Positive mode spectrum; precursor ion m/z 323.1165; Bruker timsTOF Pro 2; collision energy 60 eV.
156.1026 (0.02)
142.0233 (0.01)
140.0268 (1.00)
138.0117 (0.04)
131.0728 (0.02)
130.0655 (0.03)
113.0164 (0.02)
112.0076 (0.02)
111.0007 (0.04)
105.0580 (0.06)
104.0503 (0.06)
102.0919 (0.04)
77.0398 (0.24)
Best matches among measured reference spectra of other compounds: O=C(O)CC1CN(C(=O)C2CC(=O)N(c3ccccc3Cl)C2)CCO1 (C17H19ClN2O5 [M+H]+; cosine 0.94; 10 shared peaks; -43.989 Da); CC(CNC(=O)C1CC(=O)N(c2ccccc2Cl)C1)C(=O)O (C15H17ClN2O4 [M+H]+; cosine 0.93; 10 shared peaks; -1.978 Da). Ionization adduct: [M+H]+. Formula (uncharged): C16H19ClN2O3. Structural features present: amide; lactam; benzene ring; aryl chloride. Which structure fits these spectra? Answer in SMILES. O=C(C1CC(=O)N(c2ccccc2Cl)C1)N1CCCOCC1.
